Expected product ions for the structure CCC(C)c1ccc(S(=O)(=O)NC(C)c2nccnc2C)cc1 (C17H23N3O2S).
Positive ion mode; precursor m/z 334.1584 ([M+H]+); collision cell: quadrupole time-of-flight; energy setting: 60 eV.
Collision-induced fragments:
peak | m/z (Th) | intensity | Ion
1 | 66.035 | 6 | 
2 | 77.039 | 3 | C6H5+
3 | 80.050 | 6 | 
4 | 81.047 | 5 | 
5 | 91.055 | 11 | C7H7+
6 | 93.045 | 65 | C5H5N2+
7 | 94.066 | 4 | 
8 | 105.070 | 6 | C8H9+
9 | 106.053 | 15 | C6H6N2+
10 | 119.061 | 7 | C7H7N2+
11 | 120.068 | 5 | C7H8N2+
12 | 121.077 | 100 | C7H9N2+
